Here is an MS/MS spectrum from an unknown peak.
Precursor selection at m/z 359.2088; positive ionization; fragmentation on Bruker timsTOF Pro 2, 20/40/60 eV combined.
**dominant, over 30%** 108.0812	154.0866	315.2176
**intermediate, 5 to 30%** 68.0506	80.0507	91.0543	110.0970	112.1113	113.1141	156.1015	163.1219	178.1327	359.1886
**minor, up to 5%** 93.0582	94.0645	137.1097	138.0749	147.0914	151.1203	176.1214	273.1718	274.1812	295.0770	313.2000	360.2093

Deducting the [M+H]+ adduct from the precursor gives 359.2088 - 1.0073 = 358.2015 Da.
With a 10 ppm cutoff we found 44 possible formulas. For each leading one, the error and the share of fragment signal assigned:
C16H27FN4O4 -0.3 ppm, 94%
C19H26N4O3 +2.9 ppm, 94%
C13H27N8O2P +5.8 ppm, 95%
C12H23FN10O2 +7.2 ppm, 95%
Fragment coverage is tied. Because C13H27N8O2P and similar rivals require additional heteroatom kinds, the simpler C19H26N4O3 is chosen (+2.9 ppm; RDBE 9).
Fragment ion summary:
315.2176 C18H27N4O+, loss of carbon dioxide (CO2)
156.1015 C8H14NO2+, loss of C11H13N3O
154.0866 C8H12NO2+, loss of C11H15N3O
112.1113 C7H14N+, loss of C12H13N3O3
110.0970 C7H12N+, loss of C12H15N3O3
108.0812 C7H10N+, loss of C12H17N3O3
68.0506 C4H6N+, loss of C15H21N3O3
Rough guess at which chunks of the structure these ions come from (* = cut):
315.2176 *C1CCC(C(=O)N2CCc3nc(C(C)C)ncc3C2)N1C1CC1
156.1015 *C1CCC(C(=O)O)N1C1CC1
154.0866 *C1CCC(C(=O)O)N1C1CC1
112.1113 *C1CCC(*)N1C1CC1
Our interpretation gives 1-cyclopropyl-5-[2-(propan-2-yl)-5H,6H,7H,8H-pyrido[4,3-d]pyrimidine-6-carbonyl]pyrrolidine-2-carboxylic acid (C19H26N4O3): c1(C(C)C)ncc2c(n1)CCN(C(=O)C1CCC(C(=O)O)N1C1CC1)C2
